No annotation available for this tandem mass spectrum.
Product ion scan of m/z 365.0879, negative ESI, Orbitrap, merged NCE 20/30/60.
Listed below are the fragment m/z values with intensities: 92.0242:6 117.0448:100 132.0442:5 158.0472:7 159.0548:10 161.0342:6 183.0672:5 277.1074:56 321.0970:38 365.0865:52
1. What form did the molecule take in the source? [M-H]-
2. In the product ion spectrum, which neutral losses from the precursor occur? CO2 (carbon dioxide) to 321.0970
3. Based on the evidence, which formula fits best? C18H14N4O5
4. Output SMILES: O=C(O)c1ccc(Nc2nccc(Nc3ccc(O)c(C(=O)O)c3)n2)cc1
